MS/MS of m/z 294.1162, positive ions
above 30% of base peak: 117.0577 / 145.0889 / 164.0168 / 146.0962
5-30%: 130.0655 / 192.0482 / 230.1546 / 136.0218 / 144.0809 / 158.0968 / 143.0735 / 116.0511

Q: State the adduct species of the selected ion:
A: [M+H]+
Q: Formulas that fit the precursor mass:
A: C8H19N7OS2 (-1.1 ppm), C15H19NO3S (+1.2 ppm), C16H12FN5 (+4.3 ppm), C8H16FN7O2S (+6.5 ppm); 26 CHNOPSFCl formulas within 10 ppm
Q: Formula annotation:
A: C15H19NO3S
Q: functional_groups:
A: aniline nitrogen, sulfonamide, benzene ring
Q: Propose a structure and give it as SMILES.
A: O=S(=O)(C1CCOCC1)N1CC2(CC2)c2ccccc21
Q: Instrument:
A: Bruker timsTOF Pro 2
Q: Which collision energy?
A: 20/40/60 eV combined
Q: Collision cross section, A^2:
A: 164.1
